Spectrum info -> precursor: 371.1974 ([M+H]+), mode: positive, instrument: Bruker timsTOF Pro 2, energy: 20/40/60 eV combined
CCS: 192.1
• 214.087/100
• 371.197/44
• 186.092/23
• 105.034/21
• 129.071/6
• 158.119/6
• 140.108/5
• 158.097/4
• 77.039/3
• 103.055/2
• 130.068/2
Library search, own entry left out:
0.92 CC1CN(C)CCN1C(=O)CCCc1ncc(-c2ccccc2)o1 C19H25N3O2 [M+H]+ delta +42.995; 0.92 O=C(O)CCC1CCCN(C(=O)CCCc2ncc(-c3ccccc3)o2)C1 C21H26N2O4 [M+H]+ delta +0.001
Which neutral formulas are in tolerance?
C13H28ClFN6O3 (+1.6 ppm), C18H33ClF2OS (-2.0 ppm), C21H26N2O4 (+2.3 ppm), C18H27F5O2 (-8.1 ppm); 59 CHNOPSFCl formulas within 10 ppm
Proposed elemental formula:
C21H26N2O4
Molecular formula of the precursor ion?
C21H27N2O4+
Diagnostic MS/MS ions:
77.039 = phenyl
Detected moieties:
carboxylic acid, amide, benzene ring, piperidine
Putative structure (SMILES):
c1cccc(-c2cnc(CCCC(=O)N3CCCCC3CCC(=O)O)o2)c1
